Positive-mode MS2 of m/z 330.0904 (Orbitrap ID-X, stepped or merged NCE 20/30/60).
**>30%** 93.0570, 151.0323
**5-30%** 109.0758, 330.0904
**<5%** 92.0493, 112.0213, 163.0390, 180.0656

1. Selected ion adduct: [M+H]+
2. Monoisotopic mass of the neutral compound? 329.0834
3. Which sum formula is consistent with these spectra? C16H15N3O3S
4. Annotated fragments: 180.0656 C9H10NO3+; 151.0323 C7H7N2S+; 109.0758 C6H9N2+; 93.0570 C6H7N+
5. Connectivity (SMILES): COC(=O)c1cccc(C(=O)NC(=S)NCc2cccnc2)c1
